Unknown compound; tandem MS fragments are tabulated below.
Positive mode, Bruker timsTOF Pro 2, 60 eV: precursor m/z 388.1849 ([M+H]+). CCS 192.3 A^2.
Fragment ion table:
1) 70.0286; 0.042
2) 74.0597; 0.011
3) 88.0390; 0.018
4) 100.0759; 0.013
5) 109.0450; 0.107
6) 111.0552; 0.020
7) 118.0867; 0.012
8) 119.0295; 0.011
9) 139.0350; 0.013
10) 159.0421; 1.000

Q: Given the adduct [M+H]+, what is the neutral mass? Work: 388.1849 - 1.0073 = 387.1776 Da.
Accurate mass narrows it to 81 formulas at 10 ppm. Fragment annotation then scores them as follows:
C19H28F2NO3P +0.4 ppm, 100%
C13H22FN9O4 -0.7 ppm, 100%
C18H24F3N3O3 +1.7 ppm, 100%
C21H23F2N3O2 +4.6 ppm, 100%
C13H22FN9O4 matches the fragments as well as C18H24F3N3O3; still, the formula is C18H24F3N3O3 (+1.7 ppm, RDBE 7).
Fragment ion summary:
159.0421 C8H6F3+, loss of C10H19N3O3
109.0450 C7H6F+, loss of C11H19F2N3O3
70.0286 C3H4NO+, loss of C15H21F3N2O2
Annotated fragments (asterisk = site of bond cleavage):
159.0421 *Cc1ccc(C(F)(F)F)cc1
What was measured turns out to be O=C(NC1CCN(Cc2ccc(C(F)(F)F)cc2)C1)N1CCOC(CO)C1, i.e. C18H24F3N3O3.
